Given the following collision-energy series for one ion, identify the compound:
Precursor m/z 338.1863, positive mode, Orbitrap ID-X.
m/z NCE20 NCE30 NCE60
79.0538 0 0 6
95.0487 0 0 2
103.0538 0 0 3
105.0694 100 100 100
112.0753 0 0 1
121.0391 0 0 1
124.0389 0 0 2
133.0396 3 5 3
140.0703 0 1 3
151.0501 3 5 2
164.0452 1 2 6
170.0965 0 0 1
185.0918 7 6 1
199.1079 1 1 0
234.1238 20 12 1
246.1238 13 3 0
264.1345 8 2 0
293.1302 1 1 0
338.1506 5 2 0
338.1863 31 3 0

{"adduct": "[M+H]+", "formula": "C20H23N3O2", "smiles": "Cc1ccc(Cn2c(=O)n(CCC(C)C)c(=O)c3cccnc32)cc1"}
